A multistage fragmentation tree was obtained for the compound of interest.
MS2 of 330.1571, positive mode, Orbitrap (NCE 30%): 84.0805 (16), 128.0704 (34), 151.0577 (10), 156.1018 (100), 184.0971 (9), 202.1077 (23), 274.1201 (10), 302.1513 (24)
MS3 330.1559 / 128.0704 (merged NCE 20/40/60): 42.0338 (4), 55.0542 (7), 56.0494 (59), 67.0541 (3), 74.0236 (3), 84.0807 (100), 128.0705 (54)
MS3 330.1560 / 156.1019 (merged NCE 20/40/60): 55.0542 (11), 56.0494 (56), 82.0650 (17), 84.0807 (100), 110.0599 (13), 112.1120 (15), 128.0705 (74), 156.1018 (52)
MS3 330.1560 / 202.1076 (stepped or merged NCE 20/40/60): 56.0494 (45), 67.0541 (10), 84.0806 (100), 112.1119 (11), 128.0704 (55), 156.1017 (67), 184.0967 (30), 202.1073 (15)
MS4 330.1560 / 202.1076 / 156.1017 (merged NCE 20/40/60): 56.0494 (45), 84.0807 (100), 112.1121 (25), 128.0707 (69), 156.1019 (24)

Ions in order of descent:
C16H20N5O3+, minus C10H10N4O gives C6H10NO2+
C16H20N5O3+, minus C8H6N4O gives C8H14NO2+
C16H20N5O3+, minus C6H8O3 gives C10H12N5+
adduct: [M+H]+
formula: C16H19N5O3
smiles: CCOC(=O)C1CCCN(C(=O)c2nnn(-c3ccccc3)n2)C1
